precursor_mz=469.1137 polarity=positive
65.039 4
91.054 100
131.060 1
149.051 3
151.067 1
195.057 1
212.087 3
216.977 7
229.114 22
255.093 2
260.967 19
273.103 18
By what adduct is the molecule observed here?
[M+H]+
Monoisotopic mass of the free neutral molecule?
468.1060
What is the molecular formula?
C21H26BrFN2O4
Structural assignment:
CC(C)(C)OC(=O)Nc1cc(Br)c(NCC(O)COCc2ccccc2)cc1F
Which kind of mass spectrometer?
Orbitrap ID-X
CE:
NCE 60%
